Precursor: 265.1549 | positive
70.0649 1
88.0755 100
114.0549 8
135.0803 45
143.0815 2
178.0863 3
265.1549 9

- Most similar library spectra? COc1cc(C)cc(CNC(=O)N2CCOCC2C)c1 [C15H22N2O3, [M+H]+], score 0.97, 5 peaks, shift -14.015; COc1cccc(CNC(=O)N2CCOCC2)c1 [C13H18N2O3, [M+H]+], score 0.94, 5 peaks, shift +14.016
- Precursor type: [M+H]+
- Based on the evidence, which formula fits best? C14H20N2O3
- Annotate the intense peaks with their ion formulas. 178.0863 C10H12NO2+; 135.0803 C9H11O+; 114.0549 C5H8NO2+; 88.0755 C4H10NO+
- What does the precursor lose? C4H9NO (morpholine) to 178.0863
- What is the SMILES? c1(C)cc(CNC(=O)N2CCOCC2)cc(OC)c1
- Instrument: Orbitrap ID-X
- Which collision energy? NCE 20%
